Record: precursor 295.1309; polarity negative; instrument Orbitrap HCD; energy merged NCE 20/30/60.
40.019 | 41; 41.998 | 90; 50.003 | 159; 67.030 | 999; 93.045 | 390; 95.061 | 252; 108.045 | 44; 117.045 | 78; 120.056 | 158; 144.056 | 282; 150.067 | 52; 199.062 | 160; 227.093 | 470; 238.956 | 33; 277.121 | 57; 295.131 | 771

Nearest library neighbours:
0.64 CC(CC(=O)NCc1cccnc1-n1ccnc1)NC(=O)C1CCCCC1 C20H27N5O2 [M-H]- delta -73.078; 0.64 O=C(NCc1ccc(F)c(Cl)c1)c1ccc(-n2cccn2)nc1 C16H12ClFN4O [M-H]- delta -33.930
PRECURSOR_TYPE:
[M-H]-
Predicted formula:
C15H16N6O
Predicted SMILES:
CCc1cc(C(=O)NCc2cccnc2-n2ccnc2)n[nH]1
